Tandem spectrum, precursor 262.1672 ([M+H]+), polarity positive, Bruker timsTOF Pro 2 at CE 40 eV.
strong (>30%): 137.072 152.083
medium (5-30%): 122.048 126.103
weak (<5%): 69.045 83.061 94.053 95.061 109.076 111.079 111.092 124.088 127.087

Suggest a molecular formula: C13H19N5O. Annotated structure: Cc1nn(C)c(NC(=O)c2cc(C(C)C)[nH]n2)c1C.
